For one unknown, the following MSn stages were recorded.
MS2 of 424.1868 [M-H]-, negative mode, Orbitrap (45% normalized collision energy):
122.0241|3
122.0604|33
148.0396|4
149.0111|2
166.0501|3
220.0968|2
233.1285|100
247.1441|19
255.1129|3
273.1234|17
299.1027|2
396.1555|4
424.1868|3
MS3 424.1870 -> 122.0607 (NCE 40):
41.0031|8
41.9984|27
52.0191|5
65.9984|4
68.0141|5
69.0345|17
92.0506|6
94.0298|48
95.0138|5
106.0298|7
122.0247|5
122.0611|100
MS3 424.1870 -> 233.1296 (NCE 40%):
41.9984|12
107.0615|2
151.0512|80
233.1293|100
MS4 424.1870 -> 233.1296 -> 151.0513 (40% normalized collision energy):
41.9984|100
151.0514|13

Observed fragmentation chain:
C23H26N3O5- -(C16H18N2O4)-> C7H8NO-
C23H26N3O5- -(C10H9NO3)-> C13H17N2O2- -(C6H10)-> C7H7N2O2-
Identify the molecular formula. C23H27N3O5
Identify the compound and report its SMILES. O=C(Cn1c2c(c(=O)n(C3CCCCC3)c1=O)CCC2)Nc1ccc2c(c1)OCCO2
